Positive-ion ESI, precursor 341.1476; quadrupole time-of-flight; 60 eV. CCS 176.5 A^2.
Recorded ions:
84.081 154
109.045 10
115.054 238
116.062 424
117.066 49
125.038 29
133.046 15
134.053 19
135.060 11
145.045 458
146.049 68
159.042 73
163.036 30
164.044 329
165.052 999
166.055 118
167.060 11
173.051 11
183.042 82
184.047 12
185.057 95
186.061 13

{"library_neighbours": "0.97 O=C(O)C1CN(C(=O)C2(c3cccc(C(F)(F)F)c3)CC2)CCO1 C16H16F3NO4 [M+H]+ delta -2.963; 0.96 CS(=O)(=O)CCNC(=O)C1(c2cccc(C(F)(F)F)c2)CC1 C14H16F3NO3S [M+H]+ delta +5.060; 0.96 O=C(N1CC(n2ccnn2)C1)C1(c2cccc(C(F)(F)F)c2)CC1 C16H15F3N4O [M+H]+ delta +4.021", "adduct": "[M+H]+", "formula": "C17H19F3N2O2", "smiles": "O=C1NCCCCC1NC(=O)C1(c2cccc(C(F)(F)F)c2)CC1"}
